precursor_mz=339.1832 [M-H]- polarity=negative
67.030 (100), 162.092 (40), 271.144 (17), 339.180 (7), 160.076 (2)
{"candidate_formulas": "C13H30Cl2N6 (-1.2 ppm), C19H24N4O2 (+1.6 ppm), C11H28N6O4S (+3.5 ppm), C13H26F2N4O4 (-5.1 ppm); 38 CHNOPSFCl formulas within 10 ppm", "formula": "C19H24N4O2", "smiles": "CCN(C)C(=O)c1cccc(C(=O)NC2CCCC2n2ccnc2)c1", "instrument": "Bruker timsTOF Pro 2", "collision_energy": "40 eV", "ccs": "185.9"}
